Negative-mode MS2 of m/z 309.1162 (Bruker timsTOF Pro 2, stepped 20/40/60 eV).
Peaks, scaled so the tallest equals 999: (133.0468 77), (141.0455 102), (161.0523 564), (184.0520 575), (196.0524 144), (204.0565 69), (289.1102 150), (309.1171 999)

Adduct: [M-H]-
Formula: C17H15FN4O
Groups: amide, benzene ring, pyridine, pyrazole, aryl fluoride
Smiles: O=C(NCCc1cccnc1)c1c[nH]nc1-c1ccccc1F
